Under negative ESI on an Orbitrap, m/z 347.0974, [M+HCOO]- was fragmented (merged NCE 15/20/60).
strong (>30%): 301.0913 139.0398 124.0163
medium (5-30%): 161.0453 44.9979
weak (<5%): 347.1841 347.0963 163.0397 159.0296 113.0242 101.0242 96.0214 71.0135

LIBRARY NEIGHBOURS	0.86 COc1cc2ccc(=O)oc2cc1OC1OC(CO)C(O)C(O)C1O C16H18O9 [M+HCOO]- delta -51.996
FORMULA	C13H18O8
FRAGMENTS	301.0913 C13H17O8-; 161.0453 C6H9O5-; 139.0398 C7H7O3-; 124.0163 C6H4O3-; 44.9979 CHO2-
RDBE	5
SMILES	COc1cc(O)cc(OC2OC(CO)C(O)C(O)C2O)c1
NAME	3-methoxy-5-hydroxyphenol-1-O-beta-d-glucopyranoside
